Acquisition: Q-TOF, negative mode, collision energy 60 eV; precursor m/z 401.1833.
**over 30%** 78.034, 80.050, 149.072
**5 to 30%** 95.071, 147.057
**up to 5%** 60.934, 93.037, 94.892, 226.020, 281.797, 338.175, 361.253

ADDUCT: [M+HCOO]-
NEUTRAL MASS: 356.1848
FORMULA: C19H24N4O3
RDBE: 10
GROUPS: amide; alcohol
SMILES: O=C(NCC1CC(c2nc(C3CC3)no2)CC1O)c1cccn1C1CC1
